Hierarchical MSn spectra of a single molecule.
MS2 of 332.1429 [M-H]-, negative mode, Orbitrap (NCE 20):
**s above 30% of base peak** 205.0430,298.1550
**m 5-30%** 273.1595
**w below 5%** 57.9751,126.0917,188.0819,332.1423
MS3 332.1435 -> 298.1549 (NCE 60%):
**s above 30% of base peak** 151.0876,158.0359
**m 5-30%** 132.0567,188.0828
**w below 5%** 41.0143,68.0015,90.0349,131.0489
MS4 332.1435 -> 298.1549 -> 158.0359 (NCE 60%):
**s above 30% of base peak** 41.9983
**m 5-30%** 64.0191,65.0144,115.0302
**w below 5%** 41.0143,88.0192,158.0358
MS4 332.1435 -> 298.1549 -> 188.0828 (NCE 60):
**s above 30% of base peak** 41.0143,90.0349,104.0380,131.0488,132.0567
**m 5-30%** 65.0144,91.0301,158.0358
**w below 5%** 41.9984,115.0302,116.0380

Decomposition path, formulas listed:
C17H22N3O2S- -(H2S)-> C17H20N3O2-
formula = C17H23N3O2S
smiles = CCC(=O)Nc1cccc(NC(=S)NC(=O)C2CCCCC2)c1
